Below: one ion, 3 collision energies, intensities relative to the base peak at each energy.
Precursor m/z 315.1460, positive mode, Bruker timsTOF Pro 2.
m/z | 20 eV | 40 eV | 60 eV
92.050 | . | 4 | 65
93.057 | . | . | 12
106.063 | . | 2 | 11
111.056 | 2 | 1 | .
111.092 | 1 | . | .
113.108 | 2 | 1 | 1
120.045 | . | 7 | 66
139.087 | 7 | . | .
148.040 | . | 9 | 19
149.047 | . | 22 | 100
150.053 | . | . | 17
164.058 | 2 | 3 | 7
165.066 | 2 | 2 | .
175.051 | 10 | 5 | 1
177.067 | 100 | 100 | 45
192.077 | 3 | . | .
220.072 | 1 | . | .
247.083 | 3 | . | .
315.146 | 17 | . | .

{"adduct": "[M+H]+", "fragments": "177.067 C9H9N2O2+, 148.040 C8H6NO2+, 120.045 C7H6NO+, 92.050 C6H6N+", "formula": "C16H18N4O3", "smiles": "Cn1c(=O)oc2ccc(NCc3nc(C4CCCC4)no3)cc21", "name": "5-{[(3-cyclopentyl-1,2,4-oxadiazol-5-yl)methyl]amino}-3-methyl-2,3-dihydro-1,3-benzoxazol-2-one"}
